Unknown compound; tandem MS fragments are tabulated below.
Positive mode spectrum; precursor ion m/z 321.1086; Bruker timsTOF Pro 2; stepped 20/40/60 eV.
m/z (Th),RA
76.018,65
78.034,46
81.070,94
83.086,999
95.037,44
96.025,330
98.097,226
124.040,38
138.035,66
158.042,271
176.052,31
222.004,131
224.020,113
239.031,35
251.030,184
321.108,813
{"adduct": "[M+H]+", "neutral_mass": "320.1006", "formula": "C13H18F2N2O3S", "rdbe": "5", "smiles": "CC1(C)CCCN1S(=O)(=O)c1cccnc1OCC(F)F"}
